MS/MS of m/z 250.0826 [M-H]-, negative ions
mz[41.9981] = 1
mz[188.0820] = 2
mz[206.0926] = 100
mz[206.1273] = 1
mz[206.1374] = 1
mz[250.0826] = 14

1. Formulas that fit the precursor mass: C6H14ClN7O2 (+0.5 ppm), C12H14FN3S (+2.5 ppm), C11H13N3O4 (-2.9 ppm), C11H19ClFNS (-4.8 ppm), C10H16F2NO2P (+4.8 ppm); 8 CHNOPSFCl formulas within 5 ppm
2. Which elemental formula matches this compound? C11H13N3O4
3. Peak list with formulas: 206.0926 C10H12N3O2-
4. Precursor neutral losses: CO2 (carbon dioxide) to 206.0926
5. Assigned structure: O=C(N)C(C)(C)NC(=O)c1ccc(C(=O)O)cn1
6. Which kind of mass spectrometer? Orbitrap ID-X
7. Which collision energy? NCE 20%
